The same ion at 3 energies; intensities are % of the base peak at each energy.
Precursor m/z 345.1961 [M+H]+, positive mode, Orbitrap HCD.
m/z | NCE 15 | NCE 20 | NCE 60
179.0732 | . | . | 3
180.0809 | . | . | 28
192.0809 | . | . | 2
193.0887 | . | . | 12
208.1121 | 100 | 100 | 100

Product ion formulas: 208.1121 C15H14N+; 193.0887 C14H11N+; 180.0809 C13H10N+
Deduce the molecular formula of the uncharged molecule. C23H24N2O
Identified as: HLCL-61
Any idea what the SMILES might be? CCn1c2ccccc2c2cc(CNCc3ccccc3OC)ccc21
